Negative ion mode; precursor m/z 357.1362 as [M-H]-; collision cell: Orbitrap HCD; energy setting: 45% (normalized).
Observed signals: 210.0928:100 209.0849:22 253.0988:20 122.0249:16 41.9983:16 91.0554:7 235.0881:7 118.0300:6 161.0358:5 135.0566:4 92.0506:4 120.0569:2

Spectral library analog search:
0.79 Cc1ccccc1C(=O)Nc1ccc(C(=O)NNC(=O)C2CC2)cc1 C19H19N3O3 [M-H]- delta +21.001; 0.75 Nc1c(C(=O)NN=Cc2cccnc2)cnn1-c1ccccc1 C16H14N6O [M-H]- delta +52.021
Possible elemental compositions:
C21H18N4O2 (+1.4 ppm), C16H19ClN8 (+3.8 ppm), C12H25Cl2FN6O (-4.5 ppm); 41 CHNOPSFCl formulas within 5 ppm
Based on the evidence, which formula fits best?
C21H18N4O2
Key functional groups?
amide; benzene ring; pyridine
Output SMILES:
Cc1cccc(C(=O)Nc2ccc(C(=O)NN=Cc3cccnc3)cc2)c1
What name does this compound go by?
3-methyl-N-(4-{[2-(3-pyridinylmethylene)hydrazino]carbonyl}phenyl)benzamide
